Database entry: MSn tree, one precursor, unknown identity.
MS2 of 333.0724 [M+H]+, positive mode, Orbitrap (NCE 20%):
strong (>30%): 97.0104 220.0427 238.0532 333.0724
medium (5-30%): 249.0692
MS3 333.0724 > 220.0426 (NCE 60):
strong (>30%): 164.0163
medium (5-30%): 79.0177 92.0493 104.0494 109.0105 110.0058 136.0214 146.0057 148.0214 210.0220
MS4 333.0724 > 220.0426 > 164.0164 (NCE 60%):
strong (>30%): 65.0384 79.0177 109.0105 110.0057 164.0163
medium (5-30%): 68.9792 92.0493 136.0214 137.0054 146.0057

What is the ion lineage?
C16H17N2O2S2+ -(C5H7NS)-> C11H10NO2S+ -(C3H4O)-> C8H6NOS+
{"formula": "C16H16N2O2S2", "smiles": "Cc1sc2ccn(CC)c(=O)c2c1C(=O)NCc1cccs1", "name": "5-ETHYL-2-METHYL-4-OXO-N-[(THIOPHEN-2-YL)METHYL]-4H,5H-THIENO[3,2-C]PYRIDINE-3-CARBOXAMIDE"}
